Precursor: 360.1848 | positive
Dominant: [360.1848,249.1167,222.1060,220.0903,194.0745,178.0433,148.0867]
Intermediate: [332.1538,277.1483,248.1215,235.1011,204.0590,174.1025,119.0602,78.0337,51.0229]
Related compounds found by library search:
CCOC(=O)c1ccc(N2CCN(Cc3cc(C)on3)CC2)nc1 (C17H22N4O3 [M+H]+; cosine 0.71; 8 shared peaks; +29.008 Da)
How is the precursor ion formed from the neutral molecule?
[M+H]+
What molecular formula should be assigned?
C18H25N5OS
Can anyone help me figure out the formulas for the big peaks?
222.1060 C11H16N3S+, 220.0903 C11H14N3S+, 194.0745 C9H12N3S+
Assigned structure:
C1CN(c2cc(C3CCC3)nc(SC)n2)CCN1Cc1cc(C)on1
Instrument:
Orbitrap ID-X, MSn scans merged into one pseudo-MS2
Energy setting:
merged NCE 20/40/45/60
